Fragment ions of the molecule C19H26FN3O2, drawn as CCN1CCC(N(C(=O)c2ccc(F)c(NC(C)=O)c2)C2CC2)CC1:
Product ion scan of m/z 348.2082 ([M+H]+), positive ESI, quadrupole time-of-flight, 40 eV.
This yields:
High: 112.1125 [C7H14N+] 180.0465 [C9H7FNO2+] | Mid: 84.0811 [C5H10N+] 110.0406 [C6H5FN+] 138.0357 [C7H5FNO+] | Low: 110.0972 [C7H12N+] 152.0516 [C8H7FNO+]
Ion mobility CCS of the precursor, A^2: 185.1
